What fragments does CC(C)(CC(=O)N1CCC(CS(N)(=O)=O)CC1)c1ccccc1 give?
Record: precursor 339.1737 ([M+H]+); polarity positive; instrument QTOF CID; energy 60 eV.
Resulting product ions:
#m/z;int;Ion
79.0553;4;C6H7+
91.0551;100;
98.0973;8;C6H12N+
119.0866;23;C9H11+
